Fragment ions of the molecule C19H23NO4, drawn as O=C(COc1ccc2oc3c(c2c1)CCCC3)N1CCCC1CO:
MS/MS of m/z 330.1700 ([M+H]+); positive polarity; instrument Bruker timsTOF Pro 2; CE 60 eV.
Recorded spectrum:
84.081 13 C5H10N+
112.076 33 C6H10NO+
115.055 30 C9H7+
128.062 41 C10H8+
131.050 19 C9H7O+
143.050 36 C10H7O+
145.065 17 C10H9O+
160.053 100 C10H8O2+
171.081 70 C12H11O+
173.060 21 C11H9O2+
173.097 23 C12H13O+
201.092 13 C13H13O2+
